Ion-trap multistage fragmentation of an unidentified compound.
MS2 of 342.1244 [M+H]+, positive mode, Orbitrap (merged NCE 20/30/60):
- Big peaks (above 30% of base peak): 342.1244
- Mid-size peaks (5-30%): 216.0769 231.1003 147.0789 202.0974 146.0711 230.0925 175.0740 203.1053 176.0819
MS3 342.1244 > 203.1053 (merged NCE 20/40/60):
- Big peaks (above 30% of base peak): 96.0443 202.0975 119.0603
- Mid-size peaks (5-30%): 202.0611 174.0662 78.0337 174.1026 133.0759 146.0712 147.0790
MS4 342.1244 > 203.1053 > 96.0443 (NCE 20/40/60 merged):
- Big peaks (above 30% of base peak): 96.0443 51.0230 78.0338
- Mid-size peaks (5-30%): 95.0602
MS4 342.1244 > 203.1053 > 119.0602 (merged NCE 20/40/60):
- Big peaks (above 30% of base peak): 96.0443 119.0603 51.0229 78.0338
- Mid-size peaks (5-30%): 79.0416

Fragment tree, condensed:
C18H17FN3O3+ -(C7H4FO2)-> C11H13N3O+ -(C4H6NO)-> C7H7N2+
Which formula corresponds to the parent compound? C18H16FN3O3
Predicted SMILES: Cc1nc2ccccn2c(=O)c1NC(=O)C(C)Oc1ccccc1F
